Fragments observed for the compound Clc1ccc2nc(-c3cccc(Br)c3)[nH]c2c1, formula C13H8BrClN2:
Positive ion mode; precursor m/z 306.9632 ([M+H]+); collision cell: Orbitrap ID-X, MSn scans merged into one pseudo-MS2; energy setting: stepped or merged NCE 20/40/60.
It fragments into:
306.963 100
228.045 57
227.037 13
192.068 9
193.076 7
126.010 6
166.065 5
90.034 5
271.995 4
98.999 4
164.049 3
125.003 3
90.046 2
200.026 2
63.023 2
